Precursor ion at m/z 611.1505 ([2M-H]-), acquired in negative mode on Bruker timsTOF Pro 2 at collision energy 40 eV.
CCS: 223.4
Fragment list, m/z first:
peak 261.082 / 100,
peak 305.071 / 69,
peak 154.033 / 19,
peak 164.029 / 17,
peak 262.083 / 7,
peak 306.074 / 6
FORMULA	C13H14N4O3S
SMILES	Cn1cc(-c2ncc(C(=O)N3CCCC3C(=O)O)s2)cn1
